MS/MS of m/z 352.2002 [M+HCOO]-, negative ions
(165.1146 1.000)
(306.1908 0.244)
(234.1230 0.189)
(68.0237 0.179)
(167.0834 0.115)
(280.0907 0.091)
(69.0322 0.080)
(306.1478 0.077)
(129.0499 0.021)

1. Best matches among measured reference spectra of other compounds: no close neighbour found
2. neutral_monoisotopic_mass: 307.2008
3. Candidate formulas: C15H25N5O2 (+3.8 ppm), C15H33NOS2 (+5.3 ppm), C12H29N5O2S (-7.2 ppm), C10H23F2N9 (-8.0 ppm); 10 CHNOPSFCl formulas within 10 ppm
4. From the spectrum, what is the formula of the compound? C15H25N5O2
5. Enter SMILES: CCN(CC(=O)N1CCCC(O)(Cn2ccnn2)C1)C1CC1
6. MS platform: Bruker timsTOF Pro 2
7. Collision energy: stepped 20/40/60 eV
8. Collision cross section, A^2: 182.2
